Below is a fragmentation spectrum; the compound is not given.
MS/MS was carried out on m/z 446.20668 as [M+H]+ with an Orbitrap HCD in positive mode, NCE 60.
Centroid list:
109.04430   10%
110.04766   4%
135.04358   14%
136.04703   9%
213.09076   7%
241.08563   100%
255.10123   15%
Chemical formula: C26H27N3O4
Structure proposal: c1(CCC(=O)N2CCN(c3ccccn3)CC2)c(C)c2cc3c(C)c(C)oc3cc2oc1=O
